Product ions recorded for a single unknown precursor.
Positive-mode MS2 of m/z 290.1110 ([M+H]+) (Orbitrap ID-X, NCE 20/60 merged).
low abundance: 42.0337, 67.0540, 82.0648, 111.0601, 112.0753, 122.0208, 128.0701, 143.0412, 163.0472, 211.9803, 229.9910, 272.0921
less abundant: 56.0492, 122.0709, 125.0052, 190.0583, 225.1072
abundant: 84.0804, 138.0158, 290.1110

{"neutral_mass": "289.1038", "precursor_ion": "C12H15F3N3O2+", "fragments": "225.1072 C11H13F2N3+, 190.0583 C7H7F3N3+, 122.0709 C6H8N3+, 84.0804 C5H10N+, 56.0492 C3H6N+", "diagnostic_ions": "84.0804 = tetrahydropyridinium (piperidine type)", "formula": "C12H14F3N3O2", "rdbe": "6", "groups": "carboxylic acid, aniline nitrogen, piperidine, pyrimidine, trifluoromethyl", "smiles": "Cc1nc(N2CCCC(C(=O)O)C2)cc(C(F)(F)F)n1"}
